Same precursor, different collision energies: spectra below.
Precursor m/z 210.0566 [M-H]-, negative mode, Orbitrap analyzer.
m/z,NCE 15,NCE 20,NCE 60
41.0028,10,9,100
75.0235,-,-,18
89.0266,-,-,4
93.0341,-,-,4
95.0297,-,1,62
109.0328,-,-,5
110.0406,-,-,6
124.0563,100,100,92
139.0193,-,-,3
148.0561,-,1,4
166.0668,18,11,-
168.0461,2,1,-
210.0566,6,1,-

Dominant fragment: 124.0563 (C7H7FN-) at low energy, 41.0028 (C2HO-) at high energy.
Provide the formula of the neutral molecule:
C10H10FNO3
Propose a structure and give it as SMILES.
CC(=O)N(C)c1c(F)cccc1C(=O)O
